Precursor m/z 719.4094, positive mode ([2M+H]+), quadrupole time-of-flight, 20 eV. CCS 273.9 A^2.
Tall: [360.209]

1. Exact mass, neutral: 359.2009
2. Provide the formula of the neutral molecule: C20H26FN3O2
